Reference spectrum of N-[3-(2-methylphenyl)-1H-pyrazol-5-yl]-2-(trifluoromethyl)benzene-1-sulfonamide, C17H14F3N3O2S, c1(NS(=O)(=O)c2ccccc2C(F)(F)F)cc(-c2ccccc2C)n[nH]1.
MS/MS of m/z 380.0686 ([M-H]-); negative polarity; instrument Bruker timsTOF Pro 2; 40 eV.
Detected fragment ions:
TALL (30-100%): 145.0276. MEDIUM (5-30%): 208.9890,380.0675. SHORT (0-5%): 171.0803,256.0882,276.0936.
Collision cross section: 181.7
